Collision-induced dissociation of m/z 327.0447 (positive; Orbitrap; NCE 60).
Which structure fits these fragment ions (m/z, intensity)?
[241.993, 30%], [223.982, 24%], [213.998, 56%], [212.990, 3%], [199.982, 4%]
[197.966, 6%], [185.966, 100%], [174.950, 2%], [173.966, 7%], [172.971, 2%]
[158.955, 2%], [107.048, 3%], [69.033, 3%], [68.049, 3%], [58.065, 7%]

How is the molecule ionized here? [M+H]+. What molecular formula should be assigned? C12H15BrN4O2. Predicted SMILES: O=C(NC1CC1)C1CN(c2ncc(Br)cn2)CCO1.
